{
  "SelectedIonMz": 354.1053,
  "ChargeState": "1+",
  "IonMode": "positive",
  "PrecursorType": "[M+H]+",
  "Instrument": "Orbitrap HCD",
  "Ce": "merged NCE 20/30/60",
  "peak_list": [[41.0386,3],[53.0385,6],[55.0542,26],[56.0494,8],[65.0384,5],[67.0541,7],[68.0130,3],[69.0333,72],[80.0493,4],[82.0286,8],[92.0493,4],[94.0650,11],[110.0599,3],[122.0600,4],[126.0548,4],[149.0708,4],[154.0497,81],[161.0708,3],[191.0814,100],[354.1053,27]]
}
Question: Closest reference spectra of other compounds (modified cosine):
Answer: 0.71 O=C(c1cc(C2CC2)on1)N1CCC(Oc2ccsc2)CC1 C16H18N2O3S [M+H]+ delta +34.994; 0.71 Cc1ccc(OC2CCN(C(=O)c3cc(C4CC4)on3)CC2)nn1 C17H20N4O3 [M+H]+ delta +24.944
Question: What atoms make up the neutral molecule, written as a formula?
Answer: C16H14F3N3O3
Question: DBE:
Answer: 10
Question: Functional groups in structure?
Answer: amide; pyridine; trifluoromethyl
Question: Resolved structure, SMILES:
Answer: O=C(c1cc(C2CC2)on1)N1CC(Oc2ccnc(C(F)(F)F)c2)C1
